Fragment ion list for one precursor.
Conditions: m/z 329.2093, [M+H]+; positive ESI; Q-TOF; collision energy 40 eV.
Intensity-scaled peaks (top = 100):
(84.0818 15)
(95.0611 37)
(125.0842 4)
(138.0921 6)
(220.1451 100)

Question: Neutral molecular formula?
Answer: C17H24N6O
Question: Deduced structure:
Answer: Cn1nccc1CCC(=O)N1CCCC1Cn1cc(C2CC2)nn1
